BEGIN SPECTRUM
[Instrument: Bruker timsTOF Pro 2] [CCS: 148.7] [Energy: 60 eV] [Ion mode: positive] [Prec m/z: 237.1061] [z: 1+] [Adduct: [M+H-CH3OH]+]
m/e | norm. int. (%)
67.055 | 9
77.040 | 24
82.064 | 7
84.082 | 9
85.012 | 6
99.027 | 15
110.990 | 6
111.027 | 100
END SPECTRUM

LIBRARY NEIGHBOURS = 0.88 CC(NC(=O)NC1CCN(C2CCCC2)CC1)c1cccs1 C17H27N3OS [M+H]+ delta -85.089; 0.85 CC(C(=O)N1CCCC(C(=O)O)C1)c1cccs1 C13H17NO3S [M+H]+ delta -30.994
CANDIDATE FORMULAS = C13H20N2O2S (+1.8 ppm), C10H18F2N2O4 (+5.9 ppm), C15H18F2O2 (-9.1 ppm); 18 CHNOPSFCl formulas within 10 ppm
FORMULA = C13H20N2O2S
FRAGMENTS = 111.027 C6H7S+, 99.027 C5H7S+, 84.082 C5H10N+, 82.064 C5H8N+, 67.055 C5H7+
RDBE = 5
SMILES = COC1(CNC(=O)NCCc2ccsc2)CCC1
